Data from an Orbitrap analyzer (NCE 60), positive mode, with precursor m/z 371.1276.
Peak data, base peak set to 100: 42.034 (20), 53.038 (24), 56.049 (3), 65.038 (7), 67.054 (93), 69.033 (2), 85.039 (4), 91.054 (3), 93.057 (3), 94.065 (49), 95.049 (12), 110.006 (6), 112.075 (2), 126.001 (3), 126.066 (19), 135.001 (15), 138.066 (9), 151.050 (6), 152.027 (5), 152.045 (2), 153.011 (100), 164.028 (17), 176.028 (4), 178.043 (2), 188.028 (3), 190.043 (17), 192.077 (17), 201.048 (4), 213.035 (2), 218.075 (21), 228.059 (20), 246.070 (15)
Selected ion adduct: [M+H]+. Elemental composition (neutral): C17H18N6O2S. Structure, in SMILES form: COc1cc(NC(=O)C2CCCN(c3ncnc4sccc34)C2)ncn1.
